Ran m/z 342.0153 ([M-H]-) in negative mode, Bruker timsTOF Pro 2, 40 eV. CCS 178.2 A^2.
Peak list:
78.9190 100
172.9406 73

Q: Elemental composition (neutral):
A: C14H15BrFNO3
Q: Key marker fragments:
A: 78.9190 = bromide
Q: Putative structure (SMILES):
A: CC(CN(C(=O)c1cc(Br)ccc1F)C1CC1)C(=O)O
